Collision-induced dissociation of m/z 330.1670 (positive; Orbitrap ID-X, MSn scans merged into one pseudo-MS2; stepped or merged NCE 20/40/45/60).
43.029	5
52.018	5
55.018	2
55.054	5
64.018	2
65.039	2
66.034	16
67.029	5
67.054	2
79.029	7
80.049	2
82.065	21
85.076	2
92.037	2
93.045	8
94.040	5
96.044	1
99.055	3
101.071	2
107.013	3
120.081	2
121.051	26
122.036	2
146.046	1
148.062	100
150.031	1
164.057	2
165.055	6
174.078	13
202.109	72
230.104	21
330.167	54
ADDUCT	[M+H]+
CANDIDATE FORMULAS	C15H19N7O2 (-0.9 ppm), C17H22F3NO2 (-1.6 ppm), C10H19F4N7O (+3.0 ppm), C12H20FN7O3 (-4.4 ppm), C20H24FNS (-4.9 ppm); 18 CHNOPSFCl formulas within 5 ppm
FORMULA	C15H19N7O2
FRAGMENTS	202.109 C10H12N5+; 148.062 C6H6N5+; 121.051 C5H5N4+
SMILES	O=C1CN(C(=O)C2CCN(c3ccc4nncn4n3)CC2)CCN1
